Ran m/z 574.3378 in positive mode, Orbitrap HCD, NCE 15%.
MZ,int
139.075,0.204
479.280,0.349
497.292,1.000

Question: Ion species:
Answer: [M+NH4]+
Question: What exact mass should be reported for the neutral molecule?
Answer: 556.3036
Question: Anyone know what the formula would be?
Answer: C32H44O8
Question: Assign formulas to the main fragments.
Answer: 497.292 C30H41O6+; 479.280 C30H39O5+; 139.075 C8H11O2+
Question: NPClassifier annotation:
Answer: Terpenoids / Triterpenoids
Question: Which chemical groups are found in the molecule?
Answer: ester, ketone, alcohol, steroid-type tetracycle
Question: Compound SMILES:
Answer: CC(=O)OC(C)(C)C=CC(=O)C(C)(O)C1C(O)CC2(C)C3CC=C4C(C=C(O)C(=O)C4(C)C)C3(C)C(=O)CC12C
Question: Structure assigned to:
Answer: Cucurbitacin E
Question: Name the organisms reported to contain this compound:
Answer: Ecballium elaterium, Wilbrandia ebracteata and 12 more
